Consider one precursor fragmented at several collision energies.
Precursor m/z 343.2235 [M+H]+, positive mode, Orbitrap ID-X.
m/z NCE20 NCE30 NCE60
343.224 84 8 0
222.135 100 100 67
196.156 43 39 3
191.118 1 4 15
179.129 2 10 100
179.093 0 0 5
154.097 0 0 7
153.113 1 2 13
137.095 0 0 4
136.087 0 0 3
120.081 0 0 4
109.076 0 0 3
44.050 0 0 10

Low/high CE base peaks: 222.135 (C10H16N5O+) / 179.129 (C9H15N4+).
1. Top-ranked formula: C18H26N6O
2. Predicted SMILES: Cc1cc(N(C)C)nc(NCCNC(=O)Nc2ccc(C)c(C)c2)n1
